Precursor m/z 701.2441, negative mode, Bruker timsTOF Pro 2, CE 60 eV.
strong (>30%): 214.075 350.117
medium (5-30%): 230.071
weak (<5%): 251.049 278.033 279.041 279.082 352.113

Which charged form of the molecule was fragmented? [2M-H]-
Proposed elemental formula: C16H21N3O4S
Please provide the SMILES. N(CC)C(=O)c1cc(O)nc2ccc(S(=O)(=O)N(CC)CC)cc12
